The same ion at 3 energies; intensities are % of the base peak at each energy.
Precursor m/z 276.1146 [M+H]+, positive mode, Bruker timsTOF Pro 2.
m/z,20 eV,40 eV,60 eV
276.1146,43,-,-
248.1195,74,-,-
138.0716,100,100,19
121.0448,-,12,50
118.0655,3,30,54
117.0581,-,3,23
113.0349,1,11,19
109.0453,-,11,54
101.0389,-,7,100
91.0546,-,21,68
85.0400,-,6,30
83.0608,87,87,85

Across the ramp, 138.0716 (C8H9FN+) is the base peak at the low end and 101.0389 (C8H5+) at the high end.
Fragments: 248.1195 C13H15FN3O+; 138.0716 C8H9FN+; 121.0448 C8H6F+; 118.0655 C8H8N+; 113.0349 C4H5N2O2+; 109.0453 C7H6F+; 101.0389 C8H5+; 91.0546 C7H7+
Formula: C14H14FN3O2
Name: 3-{5-[(3-fluorophenyl)methyl]-3,6-dioxopiperazin-2-yl}propanenitrile
Smiles: N#CCCC1NC(=O)C(Cc2cccc(F)c2)NC1=O
